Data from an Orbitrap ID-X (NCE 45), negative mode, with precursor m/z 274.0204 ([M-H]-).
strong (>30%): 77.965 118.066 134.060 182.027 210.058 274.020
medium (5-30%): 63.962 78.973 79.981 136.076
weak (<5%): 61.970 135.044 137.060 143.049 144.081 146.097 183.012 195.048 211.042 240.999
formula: C10H13NO4S2
groups: sulfone, sulfonamide, benzene ring
smiles: Cc1cc2c(cc1S(N)(=O)=O)S(=O)(=O)CCC2
name: meticrane
